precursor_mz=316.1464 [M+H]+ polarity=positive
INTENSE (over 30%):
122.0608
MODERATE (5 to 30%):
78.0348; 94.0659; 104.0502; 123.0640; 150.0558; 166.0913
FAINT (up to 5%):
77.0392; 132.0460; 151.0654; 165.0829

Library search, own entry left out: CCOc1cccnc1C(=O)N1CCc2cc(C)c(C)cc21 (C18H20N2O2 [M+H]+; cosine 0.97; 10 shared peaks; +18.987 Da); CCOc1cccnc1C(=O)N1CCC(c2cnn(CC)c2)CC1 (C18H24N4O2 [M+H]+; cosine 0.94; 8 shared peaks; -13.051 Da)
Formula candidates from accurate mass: C17H18FN3O2 (+2.6 ppm), C9H22FN5O4S (+4.7 ppm), C15H26NO2PS (-9.7 ppm); 35 CHNOPSFCl formulas within 10 ppm
Formula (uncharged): C17H18FN3O2
Label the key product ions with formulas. 166.0913 C9H11FN2+; 150.0558 C8H8NO2+
Which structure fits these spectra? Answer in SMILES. CCOc1cccnc1C(=O)N1CCN(C)c2ccc(F)cc21
Which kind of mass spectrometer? Bruker timsTOF Pro 2
Which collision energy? 40 eV
CCS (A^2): 165.4
